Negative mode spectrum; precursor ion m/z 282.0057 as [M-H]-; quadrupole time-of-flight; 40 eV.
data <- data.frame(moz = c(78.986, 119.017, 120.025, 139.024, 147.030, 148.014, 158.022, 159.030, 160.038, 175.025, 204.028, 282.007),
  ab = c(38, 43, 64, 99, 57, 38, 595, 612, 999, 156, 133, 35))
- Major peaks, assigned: 204.028 C8H5F3NO2-; 175.025 C7H4F3NO-; 160.038 C7H5F3N-; 159.030 C7H4F3N-; 158.022 C7H3F3N-
- Propose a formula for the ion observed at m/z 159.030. C7H4F3N-
- Mass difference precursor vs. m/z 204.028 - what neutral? CH2O2S
- Formula: C9H8F3NO4S
- RDBE: 5
- Functional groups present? carboxylic acid, aniline nitrogen, sulfonamide, benzene ring, trifluoromethyl
- Annotation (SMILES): CS(=O)(=O)Nc1cc(C(=O)O)cc(C(F)(F)F)c1
- Name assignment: 3-methanesulfonamido-5-(trifluoromethyl)benzoic acid
